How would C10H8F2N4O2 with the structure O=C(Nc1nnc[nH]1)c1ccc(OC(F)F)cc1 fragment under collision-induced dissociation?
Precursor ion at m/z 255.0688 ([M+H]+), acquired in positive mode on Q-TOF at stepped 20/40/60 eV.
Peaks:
m 5–30 %:
187.0620	119.0369	111.0307 [C3H3N4O+]	93.0337 [C6H5O+]
s > 30 %:
255.0697 [C10H9F2N4O2+]	237.0596 [C10H7F2N4O+]	171.0263 [C8H5F2O2+]	121.0291 [C7H5O2+]
